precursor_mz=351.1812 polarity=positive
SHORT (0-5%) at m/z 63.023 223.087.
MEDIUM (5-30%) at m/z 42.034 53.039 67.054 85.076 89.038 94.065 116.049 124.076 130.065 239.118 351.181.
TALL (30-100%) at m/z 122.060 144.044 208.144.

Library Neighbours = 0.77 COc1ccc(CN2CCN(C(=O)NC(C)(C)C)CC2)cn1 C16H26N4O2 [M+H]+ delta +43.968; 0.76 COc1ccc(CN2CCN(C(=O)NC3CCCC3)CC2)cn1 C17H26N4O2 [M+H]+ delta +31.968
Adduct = [M+H]+
Neutral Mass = 350.1743
Candidate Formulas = C10H20F2N10O2 (+0.1 ppm), C12H23F5N4O2 (-0.6 ppm), C20H22N4O2 (-1.0 ppm), C13H22N10S (-3.0 ppm); 23 CHNOPSFCl formulas within 5 ppm
Formula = C20H22N4O2
Fragments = 208.144 C11H18N3O+; 144.044 C9H6NO+; 122.060 C7H8NO+; 94.065 C6H8N+; 53.039 C4H5+
Smiles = COc1ccc(CN2CCN(C(=O)c3c[nH]c4ccccc34)CC2)cn1
Name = 3-{4-[(6-METHOXYPYRIDIN-3-YL)METHYL]PIPERAZINE-1-CARBONYL}-1H-INDOLE
Instrument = Orbitrap ID-X, MSn scans merged into one pseudo-MS2
Collision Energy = merged NCE 15/20/40/60
